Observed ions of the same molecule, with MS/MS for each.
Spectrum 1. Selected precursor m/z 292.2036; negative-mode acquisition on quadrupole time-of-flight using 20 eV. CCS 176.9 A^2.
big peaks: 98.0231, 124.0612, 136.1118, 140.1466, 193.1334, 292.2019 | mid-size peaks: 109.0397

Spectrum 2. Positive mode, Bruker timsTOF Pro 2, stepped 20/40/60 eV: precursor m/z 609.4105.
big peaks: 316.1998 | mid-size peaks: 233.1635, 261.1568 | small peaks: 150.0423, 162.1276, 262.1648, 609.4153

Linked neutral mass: 293.2109 from 292.2036 as [M-H]-, 293.2106 from 609.4105 as [2M+Na]+
Formula: C16H27N3O2
Fragments: from the [M-H]- precursor, 136.1118 C9H14N-, 109.0397 C5H5N2O-
Smiles: C1CCCC(C(C)N(C)C(=O)Nc2c(CC)noc2C)C1
